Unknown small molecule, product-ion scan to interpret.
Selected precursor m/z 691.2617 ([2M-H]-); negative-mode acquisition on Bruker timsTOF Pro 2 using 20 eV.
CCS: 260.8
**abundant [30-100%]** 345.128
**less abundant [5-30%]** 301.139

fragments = 345.128 C18H21N2O3S-, 301.139 C17H21N2OS-
formula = C18H22N2O3S
smiles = COc1ccccc1N1CCN(Cc2cc(C(=O)O)sc2C)CC1
name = 4-{[4-(2-methoxyphenyl)piperazin-1-yl]methyl}-5-methylthiophene-2-carboxylic acid
